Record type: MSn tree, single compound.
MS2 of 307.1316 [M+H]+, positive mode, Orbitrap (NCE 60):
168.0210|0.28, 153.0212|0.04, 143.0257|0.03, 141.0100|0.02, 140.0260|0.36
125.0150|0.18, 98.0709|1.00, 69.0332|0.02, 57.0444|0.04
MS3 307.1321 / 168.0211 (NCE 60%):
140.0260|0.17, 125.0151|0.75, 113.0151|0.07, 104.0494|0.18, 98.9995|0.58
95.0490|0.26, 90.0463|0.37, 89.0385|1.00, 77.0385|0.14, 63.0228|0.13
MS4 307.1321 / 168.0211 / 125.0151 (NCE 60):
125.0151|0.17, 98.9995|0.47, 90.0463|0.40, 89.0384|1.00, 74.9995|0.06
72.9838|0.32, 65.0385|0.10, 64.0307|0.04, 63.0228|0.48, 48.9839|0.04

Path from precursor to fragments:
C15H20ClN4O+, minus C7H13N3 gives C8H7ClNO+, minus CHNO gives C7H6Cl+
Formula: C15H19ClN4O
Smiles: n1c(C)nc(C)n1C(C)CC(=O)Nc1cc(Cl)ccc1C
